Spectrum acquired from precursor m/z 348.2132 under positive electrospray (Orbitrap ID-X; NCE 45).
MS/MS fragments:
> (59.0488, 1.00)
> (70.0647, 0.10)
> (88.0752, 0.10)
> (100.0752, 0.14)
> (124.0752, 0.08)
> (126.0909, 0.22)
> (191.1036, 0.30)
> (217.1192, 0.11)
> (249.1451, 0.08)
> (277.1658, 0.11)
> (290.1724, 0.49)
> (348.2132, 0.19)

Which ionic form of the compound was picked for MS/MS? [M+H]+
From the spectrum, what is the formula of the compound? C16H25N7O2
Which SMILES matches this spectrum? COCCn1c(-c2ccnn2C)nnc1N1CCN2CCOCC2C1
